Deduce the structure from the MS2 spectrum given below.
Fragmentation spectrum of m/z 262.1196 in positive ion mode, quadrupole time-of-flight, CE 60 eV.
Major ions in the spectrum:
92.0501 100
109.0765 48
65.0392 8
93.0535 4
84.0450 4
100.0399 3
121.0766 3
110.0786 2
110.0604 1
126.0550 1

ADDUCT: [M+H]+
NEUTRAL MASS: 261.1113
PRECURSOR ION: C13H16N3O3+
FRAGMENTS: 109.0765 C6H9N2+; 92.0501 C6H6N+; 84.0450 C4H6NO+
FORMULA: C13H15N3O3
RDBE: 8
GROUPS: amide; imide; pyridine
SMILES: Cc1cccc(NC(=O)CCN2C(=O)CCC2=O)n1
NAME: 3-(2,5-dioxopyrrolidin-1-yl)-N-(6-methylpyridin-2-yl)propanamide
